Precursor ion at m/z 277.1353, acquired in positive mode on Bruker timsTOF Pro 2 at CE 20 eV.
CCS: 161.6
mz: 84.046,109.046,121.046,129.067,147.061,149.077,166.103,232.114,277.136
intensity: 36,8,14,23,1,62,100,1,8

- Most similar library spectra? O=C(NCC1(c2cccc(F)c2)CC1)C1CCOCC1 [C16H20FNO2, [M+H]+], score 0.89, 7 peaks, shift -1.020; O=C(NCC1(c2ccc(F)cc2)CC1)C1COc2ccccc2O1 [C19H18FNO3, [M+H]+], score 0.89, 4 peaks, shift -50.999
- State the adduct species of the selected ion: [M+H]+
- Enter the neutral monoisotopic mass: 276.1274
- From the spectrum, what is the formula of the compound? C15H17FN2O2
- Annotated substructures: amide; lactam; benzene ring; aryl fluoride
- Deduced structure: c1(F)ccc(C2(CNC(=O)C3CCC(=O)N3)CC2)cc1
